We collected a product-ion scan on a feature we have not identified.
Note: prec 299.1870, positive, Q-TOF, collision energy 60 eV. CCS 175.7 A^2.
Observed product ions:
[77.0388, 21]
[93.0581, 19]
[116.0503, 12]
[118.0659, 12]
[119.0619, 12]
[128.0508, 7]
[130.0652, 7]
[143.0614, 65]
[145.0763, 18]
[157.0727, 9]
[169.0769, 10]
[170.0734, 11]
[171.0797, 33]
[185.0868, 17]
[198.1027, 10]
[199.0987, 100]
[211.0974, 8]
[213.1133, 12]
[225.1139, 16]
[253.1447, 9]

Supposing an [M+H]+ ion, M works out to 299.1870 - 1.0073 = 298.1797 Da.
We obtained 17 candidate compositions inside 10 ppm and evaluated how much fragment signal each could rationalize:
C17H22N4O +1.2 ppm, 94%
C9H26N6O3S +3.4 ppm, 51%
C15H27N2O2P -4.3 ppm, 56%
C16H27ClN2O -4.9 ppm, 50%
C10H19FN10 +6.4 ppm, 73%
Fragment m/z 170.0734 (C10H8N3+) is derivable from C17H22N4O only; C10H19FN10 lacks the atoms for it.
Fragment-based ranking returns C17H22N4O; error = +1.2 ppm, RDBE = 9.
Subformula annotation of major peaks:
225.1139 C13H13N4+, loss of C4H10O
213.1133 C12H13N4+, loss of C5H10O
199.0987 C11H11N4+, loss of C6H12O
170.0734 C10H8N3+, loss of C7H15NO
145.0763 C9H9N2+, loss of C8H14N2O
143.0614 C9H7N2+, loss of C8H16N2O
119.0619 C7H7N2+, loss of C10H16N2O
93.0581 C6H7N+, loss of C11H16N3O
77.0388 C6H5+, loss of C11H18N4O; phenyl
Cleaved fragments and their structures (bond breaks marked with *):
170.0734 *c1cc(Nc2ccccc2)ncn1
93.0581 *Nc1ccccc1
77.0388 *c1ccccc1
These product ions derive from OCCC1CCCN(c2cc(Nc3ccccc3)ncn2)C1, molecular formula C17H22N4O.
